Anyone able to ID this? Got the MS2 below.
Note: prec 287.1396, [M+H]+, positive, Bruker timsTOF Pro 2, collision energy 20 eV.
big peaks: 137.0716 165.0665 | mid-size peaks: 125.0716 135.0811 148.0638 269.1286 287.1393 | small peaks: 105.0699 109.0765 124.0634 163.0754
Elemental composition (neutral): C16H18N2O3. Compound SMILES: Cc1cccc(C)c1OCC(=O)Nc1cccn(C)c1=O.
